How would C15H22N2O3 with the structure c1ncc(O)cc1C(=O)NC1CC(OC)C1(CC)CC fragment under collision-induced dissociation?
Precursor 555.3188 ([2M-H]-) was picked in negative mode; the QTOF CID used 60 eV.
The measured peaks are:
Abundant, over 30%: m/z 277.155	163.051
Less abundant, 5 to 30%: m/z 219.115	94.029
